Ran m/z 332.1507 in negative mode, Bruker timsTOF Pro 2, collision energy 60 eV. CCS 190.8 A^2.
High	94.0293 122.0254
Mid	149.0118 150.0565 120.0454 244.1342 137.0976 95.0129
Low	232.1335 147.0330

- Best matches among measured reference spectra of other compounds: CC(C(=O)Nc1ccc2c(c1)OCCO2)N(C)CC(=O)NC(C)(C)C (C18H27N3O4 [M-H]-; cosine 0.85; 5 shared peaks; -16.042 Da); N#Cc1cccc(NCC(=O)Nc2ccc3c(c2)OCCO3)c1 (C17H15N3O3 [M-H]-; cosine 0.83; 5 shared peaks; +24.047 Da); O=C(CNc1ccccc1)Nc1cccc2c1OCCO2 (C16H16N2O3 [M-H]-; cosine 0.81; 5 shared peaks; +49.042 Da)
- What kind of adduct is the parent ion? [M-H]-
- Possible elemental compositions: C18H23NO5 (+1.1 ppm), C16H20FN5O2 (-6.4 ppm), C16H22F3NO3 (+8.4 ppm), C15H27NO5S (-9.1 ppm); 39 CHNOPSFCl formulas within 10 ppm
- Which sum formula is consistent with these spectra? C18H23NO5
- Assign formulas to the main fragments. 244.1342 C15H18NO2-; 150.0565 C8H8NO2-; 149.0118 C7H3NO3-; 137.0976 C9H13O-; 122.0254 C6H4NO2-; 120.0454 C7H6NO-; 95.0129 C5H3O2-; 94.0293 C5H4NO-
- SMILES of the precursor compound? O=C(O)CC1(CC(=O)Nc2cccc3c2OCCO3)CCCCC1
